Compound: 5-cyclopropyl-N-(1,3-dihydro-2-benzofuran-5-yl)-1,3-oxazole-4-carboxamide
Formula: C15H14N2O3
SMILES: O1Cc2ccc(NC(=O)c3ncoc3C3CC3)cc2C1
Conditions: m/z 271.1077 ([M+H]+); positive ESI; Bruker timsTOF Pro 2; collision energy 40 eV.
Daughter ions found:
strong (>30%): 80.0505 [C5H6N+] 108.0449 [C6H6NO+] 136.0400 [C7H6NO2+]
medium (5-30%): 69.0345 78.0347 [C5H4N+] 94.0293 [C5H4NO+]
weak (<5%): 81.0342 134.0612 [C8H8NO+]
